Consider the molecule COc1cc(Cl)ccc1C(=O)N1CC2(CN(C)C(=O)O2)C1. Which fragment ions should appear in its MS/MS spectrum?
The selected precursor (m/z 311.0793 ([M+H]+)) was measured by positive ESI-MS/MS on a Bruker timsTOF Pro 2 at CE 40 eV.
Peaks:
- 77.0394 (2)
- 110.9999 (9)
- 113.0161 (2)
- 125.9871 (6)
- 153.9825 (3)
- 169.0056 (100)
Ion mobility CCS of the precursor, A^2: 173.3
